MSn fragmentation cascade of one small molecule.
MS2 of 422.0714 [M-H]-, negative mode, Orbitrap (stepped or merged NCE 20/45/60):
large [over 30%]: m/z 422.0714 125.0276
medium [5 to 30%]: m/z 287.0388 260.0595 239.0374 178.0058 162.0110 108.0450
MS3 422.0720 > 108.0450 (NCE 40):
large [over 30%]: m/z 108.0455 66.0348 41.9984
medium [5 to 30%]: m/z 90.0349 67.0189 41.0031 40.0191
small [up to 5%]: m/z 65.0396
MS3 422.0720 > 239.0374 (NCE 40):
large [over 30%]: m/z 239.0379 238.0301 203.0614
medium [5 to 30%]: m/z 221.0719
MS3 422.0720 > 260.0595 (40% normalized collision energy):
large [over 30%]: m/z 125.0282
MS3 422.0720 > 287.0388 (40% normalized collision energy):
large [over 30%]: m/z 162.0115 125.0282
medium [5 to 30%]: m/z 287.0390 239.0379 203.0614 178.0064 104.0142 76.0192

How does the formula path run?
C22H14ClFN3O3- -(C16H8ClFN2O2)-> C6H6NO-
C22H14ClFN3O3- -(C8H6FNO3)-> C14H8ClN2-
C22H14ClFN3O3- -(C7H5NO2)-> C15H9ClFN2O-
FORMULA	C22H15ClFN3O3
SMILES	Cc1ccc(C(=O)Nc2ccc(Oc3ccnc4cc(Cl)ccc34)c(F)c2)c(=O)[nH]1
NAME	N-{4-[(7-chloroquinolin-4-yl)oxy]-3-fluorophenyl}-6-methyl-2-oxo-1,2-dihydropyridine-3-carboxamide
